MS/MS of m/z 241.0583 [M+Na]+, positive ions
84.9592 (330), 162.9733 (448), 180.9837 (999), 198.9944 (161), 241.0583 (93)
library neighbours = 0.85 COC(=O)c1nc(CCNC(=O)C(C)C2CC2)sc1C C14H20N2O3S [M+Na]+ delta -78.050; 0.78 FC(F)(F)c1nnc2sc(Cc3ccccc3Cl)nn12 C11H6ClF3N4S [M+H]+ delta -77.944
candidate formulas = C11H10N2O3 (-0.3 ppm), C8H14ClF3O (+2.5 ppm), C7H14F3O2P (+3.3 ppm), C6H11ClN6O (+3.6 ppm), C6H13F3N2OS (-4.5 ppm); 6 CHNOPSFCl formulas within 5 ppm
formula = C11H10N2O3
instrument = Orbitrap ID-X
collision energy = NCE 20%
